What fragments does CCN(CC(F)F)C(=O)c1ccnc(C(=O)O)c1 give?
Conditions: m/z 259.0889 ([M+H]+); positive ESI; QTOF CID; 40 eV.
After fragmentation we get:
short, 0-5%: [104.014, 106.029 [C6H4NO+], 165.047, 76.019]
medium, 5-30%: [88.020 [C3H3FNO+], 213.085 [C10H11F2N2O+], 78.035]
tall, 30-100%: [108.026 [C3H4F2NO+], 136.058 [C5H8F2NO+]]
Ion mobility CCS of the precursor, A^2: 156.4
